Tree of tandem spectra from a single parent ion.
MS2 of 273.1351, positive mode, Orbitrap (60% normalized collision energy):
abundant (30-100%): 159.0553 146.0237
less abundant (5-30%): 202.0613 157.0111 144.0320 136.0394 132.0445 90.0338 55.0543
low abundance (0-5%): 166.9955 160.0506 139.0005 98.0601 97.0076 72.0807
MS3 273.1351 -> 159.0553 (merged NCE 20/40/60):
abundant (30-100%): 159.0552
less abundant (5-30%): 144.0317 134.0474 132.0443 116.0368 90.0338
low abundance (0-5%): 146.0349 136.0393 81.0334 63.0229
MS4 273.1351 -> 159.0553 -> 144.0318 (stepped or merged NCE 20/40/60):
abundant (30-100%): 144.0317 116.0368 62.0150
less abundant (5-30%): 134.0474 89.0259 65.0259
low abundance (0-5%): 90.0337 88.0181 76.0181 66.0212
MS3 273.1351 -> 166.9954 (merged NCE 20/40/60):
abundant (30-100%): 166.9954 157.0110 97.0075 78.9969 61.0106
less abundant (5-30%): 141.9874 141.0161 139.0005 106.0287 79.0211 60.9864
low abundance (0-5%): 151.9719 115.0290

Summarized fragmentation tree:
C14H17N4O2+ -(C5H10N2O)-> C9H7N2O+ -(CH3)-> C8H4N2O+
Question: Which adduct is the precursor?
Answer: [M+H]+
Question: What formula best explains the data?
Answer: C14H16N4O2
Question: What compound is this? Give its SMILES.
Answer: Cc1nnc(-c2ccc(NC(=O)N3CCCC3)cc2)o1
